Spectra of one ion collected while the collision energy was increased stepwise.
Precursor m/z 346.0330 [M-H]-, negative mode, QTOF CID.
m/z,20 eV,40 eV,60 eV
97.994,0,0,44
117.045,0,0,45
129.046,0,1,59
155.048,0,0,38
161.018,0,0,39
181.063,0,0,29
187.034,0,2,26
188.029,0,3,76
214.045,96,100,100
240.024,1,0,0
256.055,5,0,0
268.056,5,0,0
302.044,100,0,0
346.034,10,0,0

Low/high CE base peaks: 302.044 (C14H12N3OS2-) / 214.045 (C11H8N3S-).
1. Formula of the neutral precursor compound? C15H13N3O3S2
2. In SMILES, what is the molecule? O=C(O)CSCC(=O)Nc1ccc(-c2cn3ccsc3n2)cc1
